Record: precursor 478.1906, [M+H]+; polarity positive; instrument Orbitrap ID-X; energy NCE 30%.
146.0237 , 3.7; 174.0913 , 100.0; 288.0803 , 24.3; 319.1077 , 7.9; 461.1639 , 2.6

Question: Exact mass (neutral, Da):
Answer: 477.1835
Question: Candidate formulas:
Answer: C25H27N5O3S (-0.3 ppm), C16H29FN9O3PS (-0.5 ppm), C22H25F6N3O2 (-3.7 ppm), C17H31F3N3O7P (-3.9 ppm); 115 CHNOPSFCl formulas within 5 ppm
Question: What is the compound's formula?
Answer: C25H27N5O3S
Question: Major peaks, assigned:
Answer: 319.1077 C19H15N2O3+, 288.0803 C14H14N3O2S+, 174.0913 C11H12NO+
Question: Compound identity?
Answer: N-(3-{[2-(5-METHOXY-1H-INDOL-3-YL)ETHYL]CARBAMOYL}PHENYL)-5-(2-METHYLPROPYL)-1,3,4-THIADIAZOLE-2-CARBOXAMIDE
Question: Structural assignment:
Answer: COc1ccc2[nH]cc(CCNC(=O)c3cccc(NC(=O)c4nnc(CC(C)C)s4)c3)c2c1
